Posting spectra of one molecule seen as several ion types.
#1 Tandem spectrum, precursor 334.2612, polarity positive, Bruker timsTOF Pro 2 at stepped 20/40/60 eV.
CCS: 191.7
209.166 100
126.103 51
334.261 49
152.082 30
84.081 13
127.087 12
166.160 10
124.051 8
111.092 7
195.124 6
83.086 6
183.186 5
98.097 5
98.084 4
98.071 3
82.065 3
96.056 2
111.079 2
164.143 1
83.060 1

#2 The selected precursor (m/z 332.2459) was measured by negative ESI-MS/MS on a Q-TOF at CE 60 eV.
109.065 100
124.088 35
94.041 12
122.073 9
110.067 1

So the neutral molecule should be 333.2539 from 334.2612 as [M+H]+; 333.2532 from 332.2459 as [M-H]-.
1. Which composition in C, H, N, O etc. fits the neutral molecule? C18H31N5O
2. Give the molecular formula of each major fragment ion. from the [M-H]- precursor, 124.088 C6H10N3-, 122.073 C6H8N3-, 94.041 C4H4N3-
3. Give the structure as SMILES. CCc1cc(NC(=O)NC2CCN(CC3CCCC3)CC2)n(C)n1
